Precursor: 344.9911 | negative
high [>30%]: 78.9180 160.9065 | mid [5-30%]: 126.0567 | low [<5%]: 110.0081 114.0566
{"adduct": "[M-H]-", "formula": "C12H15BrN2O3S", "fragments": "160.9065 C4H2BrS-, 126.0567 C6H8NO2-, 114.0566 C5H8NO2-, 110.0081 C5H4NS-, 78.9180 Br-", "diagnostic_ions": "78.9180 = bromide", "smiles": "O=C(CN1CCCC1C(=O)O)NCc1cc(Br)cs1", "name": "1-({[(4-bromothiophen-2-yl)methyl]carbamoyl}methyl)pyrrolidine-2-carboxylic acid", "instrument": "Bruker timsTOF Pro 2", "collision_energy": "60 eV", "ccs": "173.6"}
